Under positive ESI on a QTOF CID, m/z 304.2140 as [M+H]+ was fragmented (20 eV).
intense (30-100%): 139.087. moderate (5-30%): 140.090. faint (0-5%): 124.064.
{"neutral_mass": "303.2059", "formula": "C16H25N5O", "precursor_ion": "C16H26N5O+", "smiles": "COc1c(CN2CCCC(n3cc(C)cn3)C2)c(C)nn1C"}
